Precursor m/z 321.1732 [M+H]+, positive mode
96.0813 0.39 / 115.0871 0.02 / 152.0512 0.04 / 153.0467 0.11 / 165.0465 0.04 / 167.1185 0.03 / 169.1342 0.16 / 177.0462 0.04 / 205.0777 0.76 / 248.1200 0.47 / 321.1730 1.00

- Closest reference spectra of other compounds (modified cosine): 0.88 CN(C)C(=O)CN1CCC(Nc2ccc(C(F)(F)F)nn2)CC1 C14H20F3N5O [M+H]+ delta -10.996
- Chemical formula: C16H21FN4O2
- Determine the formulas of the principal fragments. 248.1200 C13H15FN3O+; 205.0777 C11H10FN2O+; 169.1342 C9H17N2O+; 153.0467 C7H6FN2O+; 96.0813 C6H10N+
- Which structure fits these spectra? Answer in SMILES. CN(C)C(=O)CN1CCC(Nc2nc3c(F)cccc3o2)CC1
- Compound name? 2-{4-[(4-fluoro-1,3-benzoxazol-2-yl)amino]piperidin-1-yl}-N,N-dimethylacetamide
- Which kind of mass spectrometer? Bruker timsTOF Pro 2
- CE: 20/40/60 eV combined
- Collision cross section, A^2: 170.9
